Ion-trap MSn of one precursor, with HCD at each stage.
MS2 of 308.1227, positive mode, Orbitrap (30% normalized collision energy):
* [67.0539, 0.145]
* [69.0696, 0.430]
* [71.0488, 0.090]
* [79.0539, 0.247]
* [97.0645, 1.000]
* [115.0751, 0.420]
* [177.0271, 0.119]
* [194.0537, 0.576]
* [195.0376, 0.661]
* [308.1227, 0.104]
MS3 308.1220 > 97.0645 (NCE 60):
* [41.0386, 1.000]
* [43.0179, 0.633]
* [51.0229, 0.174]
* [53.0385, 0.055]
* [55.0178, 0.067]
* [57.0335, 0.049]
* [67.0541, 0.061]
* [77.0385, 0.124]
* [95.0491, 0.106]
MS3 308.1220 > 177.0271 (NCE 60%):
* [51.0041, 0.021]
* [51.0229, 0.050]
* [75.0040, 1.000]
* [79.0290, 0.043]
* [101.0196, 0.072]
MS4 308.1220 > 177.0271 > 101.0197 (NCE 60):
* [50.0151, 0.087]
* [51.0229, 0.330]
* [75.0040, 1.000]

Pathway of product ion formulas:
C12H17F3N3O3+ -(C6H8F3N3O2)-> C6H9O+
C12H17F3N3O3+ -(C6H13NO2)-> C6H4F3N2O+
{"adduct": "[M+H]+", "formula": "C12H16F3N3O3", "smiles": "Cc1c(C(=O)NC2(CCO)CCOC2)n[nH]c1C(F)(F)F"}
